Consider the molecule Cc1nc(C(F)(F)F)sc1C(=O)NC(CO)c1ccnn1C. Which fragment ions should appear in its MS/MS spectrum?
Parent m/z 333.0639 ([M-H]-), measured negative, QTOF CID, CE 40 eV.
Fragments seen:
70.996 100
81.046 54
108.057 19
136.052 12
138.067 33
165.995 100
166.062 9
CCS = 169.6
